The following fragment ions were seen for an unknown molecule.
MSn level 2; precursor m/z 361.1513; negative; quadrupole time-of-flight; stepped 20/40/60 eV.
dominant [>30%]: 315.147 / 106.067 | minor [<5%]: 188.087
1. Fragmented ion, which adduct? [M+HCOO]-
2. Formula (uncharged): C16H20N4O3
3. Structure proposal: Cc1noc(C2OCCC2CNC(=O)Cc2ccncc2C)n1
4. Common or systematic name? N-{[(2S,3S)-2-(3-methyl-1,2,4-oxadiazol-5-yl)oxolan-3-yl]methyl}-2-(3-methylpyridin-4-yl)acetamide
